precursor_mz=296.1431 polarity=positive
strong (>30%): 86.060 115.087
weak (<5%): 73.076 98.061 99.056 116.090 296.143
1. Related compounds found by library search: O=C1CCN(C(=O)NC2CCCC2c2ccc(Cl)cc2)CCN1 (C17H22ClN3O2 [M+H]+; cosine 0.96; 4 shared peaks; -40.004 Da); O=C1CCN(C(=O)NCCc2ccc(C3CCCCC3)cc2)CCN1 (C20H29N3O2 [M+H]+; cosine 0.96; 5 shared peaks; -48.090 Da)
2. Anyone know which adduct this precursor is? [M+H]+
3. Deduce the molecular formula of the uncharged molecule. C14H21N3O2S
4. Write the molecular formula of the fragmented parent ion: C14H22N3O2S+
5. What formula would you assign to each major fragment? 115.087 C5H11N2O+, 98.061 C5H8NO+, 86.060 C4H8NO+
6. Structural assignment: CC(CNC(=O)N1CCNC(=O)CC1)Cc1cccs1
7. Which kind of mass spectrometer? Bruker timsTOF Pro 2
8. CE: 20 eV
9. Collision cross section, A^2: 162.1
